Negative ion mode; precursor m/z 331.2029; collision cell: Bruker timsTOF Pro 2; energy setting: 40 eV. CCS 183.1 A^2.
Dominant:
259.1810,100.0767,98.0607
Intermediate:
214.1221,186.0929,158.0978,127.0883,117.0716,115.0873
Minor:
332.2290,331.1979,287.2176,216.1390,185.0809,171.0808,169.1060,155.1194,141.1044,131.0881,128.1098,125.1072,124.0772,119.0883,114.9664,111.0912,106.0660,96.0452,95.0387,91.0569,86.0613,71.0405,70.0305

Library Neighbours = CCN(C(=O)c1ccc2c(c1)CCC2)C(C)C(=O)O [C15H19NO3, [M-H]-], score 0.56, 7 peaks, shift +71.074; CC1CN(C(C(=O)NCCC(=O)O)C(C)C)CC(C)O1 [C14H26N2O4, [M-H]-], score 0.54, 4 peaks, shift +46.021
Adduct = [M-H]-
Neutral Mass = 332.2100
Candidate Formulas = C19H28N2O3 (+0.6 ppm), C16H29FN2O4 (-2.9 ppm), C13H29N6O2P (+3.7 ppm), C14H28F4N2O2 (+4.5 ppm); 17 CHNOPSFCl formulas within 10 ppm
Formula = C19H28N2O3
Fragments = 259.1810 C16H23N2O-, 117.0716 C9H9-, 115.0873 C5H11N2O-, 100.0767 C5H10NO-, 98.0607 C5H8NO-
Smiles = CCN(CC)C(=O)C(C)N1CCC(c2ccccc2C(=O)O)CC1
